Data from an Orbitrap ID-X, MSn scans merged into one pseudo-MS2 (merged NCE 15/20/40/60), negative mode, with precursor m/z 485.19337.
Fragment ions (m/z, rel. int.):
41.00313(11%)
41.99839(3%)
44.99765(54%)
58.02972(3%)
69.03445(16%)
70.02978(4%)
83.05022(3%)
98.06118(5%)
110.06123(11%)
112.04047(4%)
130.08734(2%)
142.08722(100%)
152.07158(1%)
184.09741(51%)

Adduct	[M+HCOO]-
Neutral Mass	440.1947
Precursor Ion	C25H29N2O8-
Fragments	184.09741 C9H14NO3-; 142.08722 C7H12NO2-; 112.04047 C5H6NO2-; 110.06123 C6H8NO-; 98.06118 C5H8NO-; 69.03445 C4H5O-; 44.99765 CHO2-; 41.00313 C2HO-
Diagnostic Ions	41.99839 = cyanate
Formula	C24H28N2O6
Rdbe	12
Groups	amide; lactam; methoxy; benzene ring
Name	1-(2H-1,3-BENZODIOXOL-5-YL)-2-(4-METHOXYPHENYL)-N-(3-METHOXYPROPYL)-6-OXOPIPERIDINE-3-CARBOXAMIDE
Smiles	c12ccc(N3C(=O)CCC(C(=O)NCCCOC)C3c3ccc(OC)cc3)cc1OCO2
